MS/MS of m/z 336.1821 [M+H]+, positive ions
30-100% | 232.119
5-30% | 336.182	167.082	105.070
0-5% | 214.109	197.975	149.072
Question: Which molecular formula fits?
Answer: C19H21N5O
Question: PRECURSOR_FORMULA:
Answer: C19H22N5O+
Question: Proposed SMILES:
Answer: [nH]1nc(C(=O)Nc2ccn(C(C)c3ccccc3)n2)c2c1CCCC2
Question: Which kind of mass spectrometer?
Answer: Orbitrap ID-X
Question: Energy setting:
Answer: 20% (normalized)
